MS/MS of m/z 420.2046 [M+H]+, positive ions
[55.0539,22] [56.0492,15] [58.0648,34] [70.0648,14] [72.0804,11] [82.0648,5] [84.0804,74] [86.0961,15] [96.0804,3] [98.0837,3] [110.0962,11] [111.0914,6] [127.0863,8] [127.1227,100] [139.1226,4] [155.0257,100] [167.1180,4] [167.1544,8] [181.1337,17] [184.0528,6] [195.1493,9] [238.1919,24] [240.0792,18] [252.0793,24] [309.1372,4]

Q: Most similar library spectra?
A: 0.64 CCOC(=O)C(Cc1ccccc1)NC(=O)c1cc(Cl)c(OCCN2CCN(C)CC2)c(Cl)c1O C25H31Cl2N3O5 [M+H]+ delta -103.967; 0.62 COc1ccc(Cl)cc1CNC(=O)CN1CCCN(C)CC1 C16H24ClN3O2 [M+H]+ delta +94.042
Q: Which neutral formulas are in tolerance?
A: C17H35F2NO4S2 (-0.6 ppm), C22H30ClN3O3 (-0.6 ppm), C20H34FNO3S2 (+2.2 ppm), C18H31F2N5S2 (-3.7 ppm), C21H27F2N5S (+4.3 ppm); 57 CHNOPSFCl formulas within 5 ppm
Q: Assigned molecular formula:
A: C22H30ClN3O3
Q: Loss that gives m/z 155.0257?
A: C14H23N3O2
Q: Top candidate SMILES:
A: COc1ccc(CC(=O)N2CCCN(C3CCN(CC4CC4)C3=O)CC2)cc1Cl
Q: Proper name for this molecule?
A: 3-{4-[2-(3-CHLORO-4-METHOXYPHENYL)ACETYL]-1,4-DIAZEPAN-1-YL}-1-(CYCLOPROPYLMETHYL)PYRROLIDIN-2-ONE
Q: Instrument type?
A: Orbitrap ID-X
Q: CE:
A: NCE 60
